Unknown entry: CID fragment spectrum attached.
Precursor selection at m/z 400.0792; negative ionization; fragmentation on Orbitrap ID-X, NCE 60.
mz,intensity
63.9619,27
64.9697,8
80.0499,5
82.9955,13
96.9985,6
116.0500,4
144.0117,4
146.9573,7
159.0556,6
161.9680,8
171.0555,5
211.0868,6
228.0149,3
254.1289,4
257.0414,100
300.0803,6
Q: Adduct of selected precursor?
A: [M-H]-
Q: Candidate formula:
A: C19H19N3O3S2
Q: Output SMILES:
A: O=C(c1ccc2cc[nH]c2c1)N1CC2CC1CC2NS(=O)(=O)c1cccs1
